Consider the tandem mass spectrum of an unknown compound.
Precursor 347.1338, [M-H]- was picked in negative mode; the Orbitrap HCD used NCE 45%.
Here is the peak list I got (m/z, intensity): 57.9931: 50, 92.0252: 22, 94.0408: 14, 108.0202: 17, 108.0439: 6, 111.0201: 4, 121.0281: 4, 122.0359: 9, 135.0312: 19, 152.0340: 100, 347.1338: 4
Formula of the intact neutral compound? C17H18F2N4O2. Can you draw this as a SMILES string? O=C(NO)c1cnc(NC2(c3ccccc3)CCC(F)(F)CC2)nc1.
